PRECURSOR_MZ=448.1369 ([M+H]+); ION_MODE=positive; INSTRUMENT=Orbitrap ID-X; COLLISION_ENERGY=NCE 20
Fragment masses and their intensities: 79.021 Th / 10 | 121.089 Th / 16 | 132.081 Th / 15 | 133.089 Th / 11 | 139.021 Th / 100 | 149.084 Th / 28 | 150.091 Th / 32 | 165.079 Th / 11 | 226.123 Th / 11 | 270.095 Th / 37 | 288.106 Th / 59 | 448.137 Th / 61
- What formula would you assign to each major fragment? 288.106 C16H18NO2S+; 270.095 C16H16NOS+; 139.021 C7H7OS+; 133.089 C9H11N+; 132.081 C9H10N+
- Formula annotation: C21H25N3O4S2
- Identify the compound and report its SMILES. Cc1ccc(S(=O)(=O)N(C)c2c(C)ccc(S(=O)(=O)n3nc(C)cc3C)c2C)cc1
